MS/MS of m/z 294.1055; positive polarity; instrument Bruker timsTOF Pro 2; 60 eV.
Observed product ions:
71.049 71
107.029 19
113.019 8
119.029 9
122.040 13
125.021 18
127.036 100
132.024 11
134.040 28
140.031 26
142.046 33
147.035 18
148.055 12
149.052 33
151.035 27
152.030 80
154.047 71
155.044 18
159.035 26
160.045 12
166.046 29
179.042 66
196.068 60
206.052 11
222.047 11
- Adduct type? [M+H]+
- Formula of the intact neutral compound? C14H13F2N3O2
- Can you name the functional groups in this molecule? amide; benzene ring; pyrazole; aryl fluoride
- Inferred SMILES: c1c(NC(=O)C2CCCO2)n[nH]c1-c1c(F)cccc1F
- Which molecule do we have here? N-[5-(2,6-difluorophenyl)-1H-pyrazol-3-yl]oxolane-2-carboxamide
